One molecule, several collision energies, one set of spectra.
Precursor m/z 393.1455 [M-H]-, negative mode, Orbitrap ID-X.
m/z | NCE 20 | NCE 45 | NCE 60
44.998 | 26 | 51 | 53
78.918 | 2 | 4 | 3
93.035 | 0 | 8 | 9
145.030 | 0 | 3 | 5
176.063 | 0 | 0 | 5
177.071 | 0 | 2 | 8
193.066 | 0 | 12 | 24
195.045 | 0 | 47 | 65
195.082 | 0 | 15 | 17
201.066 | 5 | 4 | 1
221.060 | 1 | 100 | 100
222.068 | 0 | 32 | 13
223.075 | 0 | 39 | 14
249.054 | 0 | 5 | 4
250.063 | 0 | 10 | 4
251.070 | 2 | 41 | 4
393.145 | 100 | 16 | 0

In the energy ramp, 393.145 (C22H21N2O5-) starts as the base peak and 221.060 (C15H9O2-) ends as it.
Q: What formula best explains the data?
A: C22H22N2O5
Q: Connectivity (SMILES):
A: c1c(C2C(=C(O)c3ccccc3)C(=O)C(=O)N2CCN(C)C)ccc2c1OCO2
